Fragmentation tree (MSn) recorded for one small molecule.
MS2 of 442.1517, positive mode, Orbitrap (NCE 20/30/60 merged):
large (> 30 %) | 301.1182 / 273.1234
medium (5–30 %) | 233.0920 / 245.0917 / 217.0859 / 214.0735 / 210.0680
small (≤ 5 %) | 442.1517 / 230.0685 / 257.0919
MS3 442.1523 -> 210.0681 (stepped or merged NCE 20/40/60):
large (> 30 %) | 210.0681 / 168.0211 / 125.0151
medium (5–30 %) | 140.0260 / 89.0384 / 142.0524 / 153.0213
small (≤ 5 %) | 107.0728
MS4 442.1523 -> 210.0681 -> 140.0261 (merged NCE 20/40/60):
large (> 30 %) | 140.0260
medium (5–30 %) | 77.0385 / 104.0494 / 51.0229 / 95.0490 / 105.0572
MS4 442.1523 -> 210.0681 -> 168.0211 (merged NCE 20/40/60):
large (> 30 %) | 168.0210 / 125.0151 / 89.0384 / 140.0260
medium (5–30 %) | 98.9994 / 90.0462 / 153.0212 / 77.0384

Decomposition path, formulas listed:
C23H25ClN3O4+ -(C12H12N2O3)-> C11H13ClNO+ -(C4H6O)-> C7H7ClN+
C23H25ClN3O4+ -(C12H12N2O3)-> C11H13ClNO+ -(C3H6)-> C8H7ClNO+
Identify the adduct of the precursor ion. [M+H]+. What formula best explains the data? C23H24ClN3O4. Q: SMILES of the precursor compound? COc1ccc(-c2ccc(=O)n(CCCC(=O)Nc3cccc(Cl)c3C)n2)cc1OC.
